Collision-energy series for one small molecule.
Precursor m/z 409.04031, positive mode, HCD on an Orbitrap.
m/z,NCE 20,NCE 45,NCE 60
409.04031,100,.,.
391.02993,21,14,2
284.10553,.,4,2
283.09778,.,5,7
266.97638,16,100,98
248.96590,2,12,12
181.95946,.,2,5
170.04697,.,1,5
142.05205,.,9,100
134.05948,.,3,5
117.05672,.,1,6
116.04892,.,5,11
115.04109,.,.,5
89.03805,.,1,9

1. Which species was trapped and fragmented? [M+H]+
2. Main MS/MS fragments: 248.96590 C10H6BrN2O+, 142.05205 C9H6N2+
3. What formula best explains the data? C18H13BrN6O
4. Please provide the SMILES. O=C(Nc1cn[nH]c1-c1ccccn1)c1ccn(-c2ccc(Br)cc2)n1
